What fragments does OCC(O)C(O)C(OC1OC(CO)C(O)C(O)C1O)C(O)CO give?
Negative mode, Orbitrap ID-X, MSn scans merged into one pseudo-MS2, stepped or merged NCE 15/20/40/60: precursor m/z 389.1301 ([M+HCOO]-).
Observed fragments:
59.013 , 42
71.014 , 15
85.029 , 3
89.024 , 16
101.024 , 5
113.024 , 3
119.035 , 6
143.035 , 3
161.045 , 4
179.056 , 23
343.123 , 100
